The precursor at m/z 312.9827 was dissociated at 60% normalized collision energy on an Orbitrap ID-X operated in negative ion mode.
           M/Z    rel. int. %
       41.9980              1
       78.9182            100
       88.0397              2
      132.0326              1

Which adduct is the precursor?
[M-H]-
Neutral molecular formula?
C11H11BrN2O4
Give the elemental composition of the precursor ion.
C11H10BrN2O4-
For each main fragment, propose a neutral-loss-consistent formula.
78.9182 Br-
From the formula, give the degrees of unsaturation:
7
What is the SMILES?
CC(O)C(=O)NN=Cc1cc2c(cc1Br)OCO2
